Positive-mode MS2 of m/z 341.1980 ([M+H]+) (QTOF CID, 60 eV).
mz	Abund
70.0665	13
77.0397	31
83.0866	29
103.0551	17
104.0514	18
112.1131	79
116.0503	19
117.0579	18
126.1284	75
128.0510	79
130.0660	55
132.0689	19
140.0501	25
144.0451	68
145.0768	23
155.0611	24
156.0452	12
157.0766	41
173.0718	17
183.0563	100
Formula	C19H24N4O2
Fragments	183.0563 C11H7N2O+, 157.0766 C10H9N2+, 128.0510 C9H6N+, 126.1284 C8H16N+, 112.1131 C7H14N+
Diagnostic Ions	77.0397 = phenyl
Smiles	NC(=O)c1cn(CC(=O)N2CC(C)CC(C)C2)nc1-c1ccccc1
